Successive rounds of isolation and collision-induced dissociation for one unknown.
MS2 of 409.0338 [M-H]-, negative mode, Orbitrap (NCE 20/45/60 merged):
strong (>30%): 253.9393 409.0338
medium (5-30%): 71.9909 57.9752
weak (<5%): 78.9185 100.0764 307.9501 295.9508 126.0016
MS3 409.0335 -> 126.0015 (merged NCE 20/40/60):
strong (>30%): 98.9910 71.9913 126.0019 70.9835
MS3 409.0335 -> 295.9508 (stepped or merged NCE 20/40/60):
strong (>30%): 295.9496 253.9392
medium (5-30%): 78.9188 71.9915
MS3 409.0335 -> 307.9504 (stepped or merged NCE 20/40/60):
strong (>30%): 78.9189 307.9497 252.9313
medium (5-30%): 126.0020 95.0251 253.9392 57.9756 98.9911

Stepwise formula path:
C16H18BrN4O2S- -(C11H14BrN3O)-> C5H4NOS-
C16H18BrN4O2S- -(C6H11NO)-> C10H7BrN3OS-
C16H18BrN4O2S- -(C5H11NO)-> C11H7BrN3OS-
Suggest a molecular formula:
C16H19BrN4O2S
Connectivity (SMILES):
CC(C)(C)C(=O)NCCC(=O)Nc1nc(-c2ccc(Br)cn2)cs1
